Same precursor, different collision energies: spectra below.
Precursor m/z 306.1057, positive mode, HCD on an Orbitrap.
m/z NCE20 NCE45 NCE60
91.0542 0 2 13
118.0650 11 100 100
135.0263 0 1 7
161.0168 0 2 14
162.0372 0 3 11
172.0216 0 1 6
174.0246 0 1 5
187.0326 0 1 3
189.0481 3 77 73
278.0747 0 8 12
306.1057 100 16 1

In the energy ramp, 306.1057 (C18H16N3S+) starts as the base peak and 118.0650 (C8H8N+) ends as it.
Adduct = [M+H]+
Fragments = 278.0747 C16H12N3S+, 189.0481 C10H9N2S+, 162.0372 C9H8NS+, 161.0168 C8H5N2S+, 118.0650 C8H8N+
Formula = C18H15N3S
Smiles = c1(C#N)c(N=Cc2c[nH]c3ccccc23)sc2c1CCCC2
